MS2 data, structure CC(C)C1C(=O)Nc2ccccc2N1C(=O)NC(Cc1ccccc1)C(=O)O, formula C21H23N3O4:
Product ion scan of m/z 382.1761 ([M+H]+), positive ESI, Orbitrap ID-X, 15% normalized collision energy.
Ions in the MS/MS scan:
{"masses": [120.081, 147.055, 163.123, 189.103, 191.118, 217.097, 234.092, 244.108, 308.176, 336.171, 354.181, 364.165, 382.177], "heights": [117, 53, 379, 130, 59, 167, 1000, 131, 22, 628, 271, 44, 313], "annotation": ["C8H10N+", "C8H7N2O+", "C10H15N2+", "C11H13N2O+", "C11H15N2O+", "C12H13N2O2+", "", "C13H14N3O2+", "C19H22N3O+", "C20H22N3O2+", "C20H24N3O3+", "C21H22N3O3+", "C21H24N3O4+"]}
